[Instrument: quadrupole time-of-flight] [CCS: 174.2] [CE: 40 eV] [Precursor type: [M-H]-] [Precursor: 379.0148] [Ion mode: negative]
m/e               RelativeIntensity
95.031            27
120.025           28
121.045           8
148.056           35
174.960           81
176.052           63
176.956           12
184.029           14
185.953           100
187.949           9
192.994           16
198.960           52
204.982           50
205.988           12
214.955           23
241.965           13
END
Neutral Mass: 380.0243
Precursor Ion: C16H10Cl2FN4O2-
Fragments: 95.031 C6H4F-
Formula: C16H11Cl2FN4O2
Smiles: O=C(Nc1cc(Cl)c(O)c(Cl)c1)c1cn(Cc2cccc(F)c2)nn1
